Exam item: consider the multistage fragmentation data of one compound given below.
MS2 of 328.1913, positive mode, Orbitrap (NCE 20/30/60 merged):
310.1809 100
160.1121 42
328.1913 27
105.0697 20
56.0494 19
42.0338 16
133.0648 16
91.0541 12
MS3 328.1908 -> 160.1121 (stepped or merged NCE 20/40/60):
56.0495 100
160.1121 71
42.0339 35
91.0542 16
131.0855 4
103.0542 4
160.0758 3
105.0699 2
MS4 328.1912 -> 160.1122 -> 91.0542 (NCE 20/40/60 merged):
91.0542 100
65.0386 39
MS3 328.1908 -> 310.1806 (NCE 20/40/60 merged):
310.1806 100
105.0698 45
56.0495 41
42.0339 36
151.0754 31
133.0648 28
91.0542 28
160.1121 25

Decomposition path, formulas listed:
C20H26NO3+ -(C9H12O3)-> C11H14N+ -(C4H7N)-> C7H7+
C20H26NO3+ -(H2O)-> C20H24NO2+
Adduct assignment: [M+H]+. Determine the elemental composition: C20H25NO3. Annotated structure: CC(C(O)c1ccc(O)cc1)N1CCC(O)(c2ccccc2)CC1. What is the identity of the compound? Traxoprodil.
